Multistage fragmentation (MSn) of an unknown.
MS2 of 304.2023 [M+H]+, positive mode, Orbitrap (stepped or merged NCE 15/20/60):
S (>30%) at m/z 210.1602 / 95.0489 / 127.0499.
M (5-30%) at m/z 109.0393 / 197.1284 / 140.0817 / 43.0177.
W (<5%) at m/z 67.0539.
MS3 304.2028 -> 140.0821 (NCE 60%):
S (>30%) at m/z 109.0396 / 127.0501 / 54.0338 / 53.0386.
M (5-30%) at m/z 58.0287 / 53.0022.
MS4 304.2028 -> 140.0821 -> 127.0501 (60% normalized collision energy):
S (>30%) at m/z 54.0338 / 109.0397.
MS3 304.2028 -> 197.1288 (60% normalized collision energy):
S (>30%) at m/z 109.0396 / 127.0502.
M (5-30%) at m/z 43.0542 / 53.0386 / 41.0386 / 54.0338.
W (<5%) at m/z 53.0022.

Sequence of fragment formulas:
C17H26N3O2+ -(C11H16O)-> C6H10N3O+
From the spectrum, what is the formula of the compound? C17H25N3O2. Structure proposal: CCC(CC)n1nc(C(=O)N(C)Cc2ccc(C)o2)cc1C.
